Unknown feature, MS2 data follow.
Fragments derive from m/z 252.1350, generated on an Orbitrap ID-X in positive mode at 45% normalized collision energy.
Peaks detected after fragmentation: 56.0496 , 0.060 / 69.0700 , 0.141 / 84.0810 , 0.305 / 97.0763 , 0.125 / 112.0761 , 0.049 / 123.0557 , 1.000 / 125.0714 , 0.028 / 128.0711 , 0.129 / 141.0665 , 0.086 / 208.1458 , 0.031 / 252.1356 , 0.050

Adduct [M+H]+ -> M = 252.1350 - 1.0073 = 251.1277 Da
For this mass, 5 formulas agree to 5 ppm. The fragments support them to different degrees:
C9H18FN3O4 -1.6 ppm, 41%
C12H17N3O3 +2.9 ppm, 100%
C10H22NO4P -3.7 ppm, 35%
Fragment-based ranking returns C12H17N3O3; error = +2.9 ppm, RDBE = 6.
Reading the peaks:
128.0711 C6H10NO2+, loss of C6H8N2O
123.0557 C6H7N2O+, loss of C6H11NO2
97.0763 C5H9N2+, loss of C7H9NO3
84.0810 C5H10N+, loss of C7H8N2O3; tetrahydropyridinium (piperidine type)
69.0700 C5H9+, loss of C7H9N3O3
Which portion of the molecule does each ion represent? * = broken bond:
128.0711 *N1CCCCC1C(=O)O
123.0557 *C(=O)c1cc(C)nn1C
97.0763 *c1cc(C)nn1C
84.0810 *C1CCCCN1*
Spectrum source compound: Cc1cc(C(=O)N2CCCCC2C(=O)O)n(C)n1, C12H17N3O3.
